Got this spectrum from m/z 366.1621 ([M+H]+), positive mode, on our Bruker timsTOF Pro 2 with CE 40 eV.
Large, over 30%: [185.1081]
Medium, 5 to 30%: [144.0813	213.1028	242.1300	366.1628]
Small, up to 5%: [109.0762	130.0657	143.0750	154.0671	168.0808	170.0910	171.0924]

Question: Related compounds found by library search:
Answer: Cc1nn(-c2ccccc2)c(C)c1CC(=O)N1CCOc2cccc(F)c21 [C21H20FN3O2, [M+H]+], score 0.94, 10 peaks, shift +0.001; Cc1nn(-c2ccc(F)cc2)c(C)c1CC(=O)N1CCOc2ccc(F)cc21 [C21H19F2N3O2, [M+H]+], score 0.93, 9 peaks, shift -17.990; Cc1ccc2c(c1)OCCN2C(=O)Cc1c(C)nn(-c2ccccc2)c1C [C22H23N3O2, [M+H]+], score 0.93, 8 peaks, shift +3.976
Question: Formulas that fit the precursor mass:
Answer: C13H27N5O3S2 (-1.9 ppm), C21H20FN3O2 (+2.4 ppm), C13H27F3NO5P (-8.4 ppm); 71 CHNOPSFCl formulas within 10 ppm
Question: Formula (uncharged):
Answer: C21H20FN3O2
Question: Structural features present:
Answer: amide, benzene ring, pyrazole, aryl fluoride
Question: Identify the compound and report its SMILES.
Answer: Cc1nn(-c2ccccc2)c(C)c1CC(=O)N1CCOc2ccc(F)cc21
Question: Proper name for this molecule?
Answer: 2-(3,5-dimethyl-1-phenyl-1H-pyrazol-4-yl)-1-(6-fluoro-3,4-dihydro-2H-1,4-benzoxazin-4-yl)ethan-1-one
